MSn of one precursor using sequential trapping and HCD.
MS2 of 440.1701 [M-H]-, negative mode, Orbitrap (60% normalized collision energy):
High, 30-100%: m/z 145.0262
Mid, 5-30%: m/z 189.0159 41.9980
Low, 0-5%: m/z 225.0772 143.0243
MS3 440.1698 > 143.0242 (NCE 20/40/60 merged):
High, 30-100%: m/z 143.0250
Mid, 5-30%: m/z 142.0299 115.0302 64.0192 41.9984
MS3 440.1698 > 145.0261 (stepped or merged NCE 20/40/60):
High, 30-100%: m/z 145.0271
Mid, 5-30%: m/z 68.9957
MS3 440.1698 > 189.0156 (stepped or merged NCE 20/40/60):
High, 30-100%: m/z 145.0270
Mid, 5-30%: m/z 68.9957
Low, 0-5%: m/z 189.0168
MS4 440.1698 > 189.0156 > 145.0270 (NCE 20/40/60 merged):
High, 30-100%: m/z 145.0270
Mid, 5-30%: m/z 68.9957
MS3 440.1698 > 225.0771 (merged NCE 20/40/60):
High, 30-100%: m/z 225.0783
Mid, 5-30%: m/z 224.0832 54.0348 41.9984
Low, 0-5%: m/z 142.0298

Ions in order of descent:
C23H21F3N5O- -(C16H17N5O)-> C7H4F3-
C23H21F3N5O- -(C11H12F3N)-> C12H9N4O-
- What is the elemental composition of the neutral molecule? C23H22F3N5O
- Putative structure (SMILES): CN1CCN(c2ccc(-c3cccc(NC(=O)c4ccc(C(F)(F)F)cc4)c3)nn2)CC1
